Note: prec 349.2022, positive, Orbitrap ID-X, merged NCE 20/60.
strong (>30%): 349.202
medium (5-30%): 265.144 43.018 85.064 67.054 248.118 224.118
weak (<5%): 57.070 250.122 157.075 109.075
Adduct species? [M+H]+. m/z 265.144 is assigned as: C16H17N4+. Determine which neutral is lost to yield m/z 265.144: C5H8O. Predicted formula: C21H24N4O. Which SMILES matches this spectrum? Cc1nn2c(NCC3CCCO3)c3c(nc2c1-c1ccccc1)CCC3.
